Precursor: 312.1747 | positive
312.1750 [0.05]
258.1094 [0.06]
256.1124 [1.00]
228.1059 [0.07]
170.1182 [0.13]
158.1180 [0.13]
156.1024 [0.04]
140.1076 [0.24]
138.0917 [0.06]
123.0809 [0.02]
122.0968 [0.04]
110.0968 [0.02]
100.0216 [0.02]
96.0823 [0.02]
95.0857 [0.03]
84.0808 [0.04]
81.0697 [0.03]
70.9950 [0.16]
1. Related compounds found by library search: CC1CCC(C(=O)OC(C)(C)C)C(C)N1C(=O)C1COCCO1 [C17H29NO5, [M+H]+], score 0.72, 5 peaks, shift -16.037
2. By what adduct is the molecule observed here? [M+H]+
3. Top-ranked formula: C15H25N3O2S
4. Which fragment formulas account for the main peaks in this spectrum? 256.1124 C11H18N3O2S+; 170.1182 C9H16NO2+; 158.1180 C8H16NO2+; 156.1024 C8H14NO2+; 140.1076 C8H14NO+; 138.0917 C8H12NO+; 122.0968 C8H12N+; 84.0808 C5H10N+
5. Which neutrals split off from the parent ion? C4H8 (butene) to 256.1124
6. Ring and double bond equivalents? 5
7. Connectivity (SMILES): CC(C)(C)OC(=O)CCC1CCCCN1Cc1csnn1
8. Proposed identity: tert-butyl 3-{1-[(1,2,3-thiadiazol-4-yl)methyl]piperidin-2-yl}propanoate
9. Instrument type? Bruker timsTOF Pro 2
10. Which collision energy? stepped 20/40/60 eV
11. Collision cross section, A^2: 172.8
